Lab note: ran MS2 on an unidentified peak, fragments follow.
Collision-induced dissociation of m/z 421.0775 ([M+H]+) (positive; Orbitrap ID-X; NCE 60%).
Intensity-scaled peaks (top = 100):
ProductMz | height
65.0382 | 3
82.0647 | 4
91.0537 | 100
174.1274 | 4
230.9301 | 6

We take [M+H]+, so the intact neutral weighs 421.0775 - 1.0073 = 420.0702 Da.
The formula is C19H21IN2O (+0.9 ppm, RDBE 10).
Given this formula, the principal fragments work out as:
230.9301 C7H4IO+, loss of C12H18N2
174.1274 C12H16N+, loss of C7H6INO
91.0537 C7H7+, loss of C12H15IN2O; benzyl/tropylium
82.0647 C5H8N+, loss of C14H14INO
65.0382 C5H5+, loss of C14H17IN2O
Annotated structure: 4-IBP (C19H21IN2O), O=C(NC1CCN(Cc2ccccc2)CC1)c1ccc(I)cc1
Which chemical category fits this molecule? Piperidines / Benzylpiperidines
